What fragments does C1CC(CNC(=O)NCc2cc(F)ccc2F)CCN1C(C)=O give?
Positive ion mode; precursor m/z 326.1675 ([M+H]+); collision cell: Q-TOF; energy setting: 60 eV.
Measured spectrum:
intense: m/z 127.036 [C7H5F2+],98.097 [C6H12N+]
moderate: m/z 141.103 [C7H13N2O+]
faint: m/z 101.020,107.030
